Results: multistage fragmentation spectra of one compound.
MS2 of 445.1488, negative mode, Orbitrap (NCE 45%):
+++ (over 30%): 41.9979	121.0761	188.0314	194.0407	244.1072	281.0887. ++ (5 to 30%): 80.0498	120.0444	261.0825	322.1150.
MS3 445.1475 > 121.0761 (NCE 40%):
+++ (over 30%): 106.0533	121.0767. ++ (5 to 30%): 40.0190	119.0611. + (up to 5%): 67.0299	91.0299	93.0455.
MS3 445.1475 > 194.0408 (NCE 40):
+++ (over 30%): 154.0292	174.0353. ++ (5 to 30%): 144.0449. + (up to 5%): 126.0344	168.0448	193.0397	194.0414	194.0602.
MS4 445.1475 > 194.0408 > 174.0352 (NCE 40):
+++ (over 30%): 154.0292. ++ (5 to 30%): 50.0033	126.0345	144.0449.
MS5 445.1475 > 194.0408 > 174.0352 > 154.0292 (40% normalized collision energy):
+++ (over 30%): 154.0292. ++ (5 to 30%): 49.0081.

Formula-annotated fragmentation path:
C22H20F3N4O3- -(C15H11F3N2O3)-> C7H9N2-
Question: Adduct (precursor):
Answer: [M-H]-
Question: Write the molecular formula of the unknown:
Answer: C22H21F3N4O3
Question: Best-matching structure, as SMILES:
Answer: O=C(NCc1ccco1)c1cc(C2CCN(C(=O)c3cccc(C(F)(F)F)c3)CC2)[nH]n1
